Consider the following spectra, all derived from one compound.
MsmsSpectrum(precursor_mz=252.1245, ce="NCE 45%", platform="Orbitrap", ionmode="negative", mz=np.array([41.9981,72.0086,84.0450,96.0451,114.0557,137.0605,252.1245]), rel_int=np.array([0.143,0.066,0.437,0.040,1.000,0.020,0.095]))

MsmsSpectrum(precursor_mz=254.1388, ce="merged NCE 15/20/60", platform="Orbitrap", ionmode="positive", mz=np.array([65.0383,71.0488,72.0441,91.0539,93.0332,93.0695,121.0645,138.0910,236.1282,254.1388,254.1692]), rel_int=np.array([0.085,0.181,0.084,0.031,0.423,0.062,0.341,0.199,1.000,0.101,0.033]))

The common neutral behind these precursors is 253.1318 from 252.1245 as [M-H]-, 253.1315 from 254.1388 as [M+H]+.
1. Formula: C13H19NO4
2. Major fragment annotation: from the [M-H]- precursor, 114.0557 C5H8NO2-; 96.0451 C5H6NO-; 84.0450 C4H6NO-; 72.0086 C2H2NO2-; 41.9981 CNO-
3. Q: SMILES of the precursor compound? O=C(NC1C2CCC(C2)C1C(=O)O)C1CCCO1
